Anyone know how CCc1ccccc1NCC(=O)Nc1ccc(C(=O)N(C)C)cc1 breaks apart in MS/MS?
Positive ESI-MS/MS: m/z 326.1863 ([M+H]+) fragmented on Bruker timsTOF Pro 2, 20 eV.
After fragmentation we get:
> 30 %: 134.0971 [C9H12N+],165.1029 [C9H13N2O+]. 5–30 %: 120.0448 [C7H6NO+],326.1868 [C19H24N3O2+]. ≤ 5 %: 119.0733 [C8H9N+],281.1298 [C17H17N2O2+].
Ion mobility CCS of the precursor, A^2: 191.0
